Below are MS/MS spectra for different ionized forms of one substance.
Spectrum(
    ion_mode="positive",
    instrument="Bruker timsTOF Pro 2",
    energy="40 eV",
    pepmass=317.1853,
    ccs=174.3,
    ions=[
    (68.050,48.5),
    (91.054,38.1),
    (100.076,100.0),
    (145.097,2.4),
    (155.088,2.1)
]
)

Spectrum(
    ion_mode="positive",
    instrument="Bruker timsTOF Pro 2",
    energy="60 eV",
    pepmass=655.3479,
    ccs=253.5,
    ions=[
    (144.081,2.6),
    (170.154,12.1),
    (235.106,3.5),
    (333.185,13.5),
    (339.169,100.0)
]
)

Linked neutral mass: 316.1780 from 317.1853 as [M+H]+; 316.1793 from 655.3479 as [2M+Na]+
Suggest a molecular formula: C18H24N2O3. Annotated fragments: from the [2M+Na]+ precursor, 339.169 C18H24N2NaO3+, 235.106 C10H16N2NaO3+, 170.154 C10H20NO+. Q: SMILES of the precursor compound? COC1CC(C(N)=O)N(C(=O)CC2CC(c3ccccc3)C2)C1.
